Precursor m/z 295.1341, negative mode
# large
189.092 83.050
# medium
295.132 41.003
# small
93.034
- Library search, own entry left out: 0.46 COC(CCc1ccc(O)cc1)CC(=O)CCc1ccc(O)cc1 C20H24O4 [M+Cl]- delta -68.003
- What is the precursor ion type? [M-H]-
- Formula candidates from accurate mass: C19H20O3 (+0.4 ppm), C9H18F2N6O3 (+1.8 ppm), C16H21FO4 (-3.4 ppm); 15 CHNOPSFCl formulas within 5 ppm
- What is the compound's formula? C19H20O3
- Class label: Linear diarylheptanoids
- Which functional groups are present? ketone, phenol, benzene ring
- Proposed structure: O=C(C=CCCc1ccc(O)cc1)CCc1ccc(O)cc1
- Compound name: Platyphyllenone
- Instrument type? Orbitrap ID-X
- Collision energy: stepped or merged NCE 20/30/60
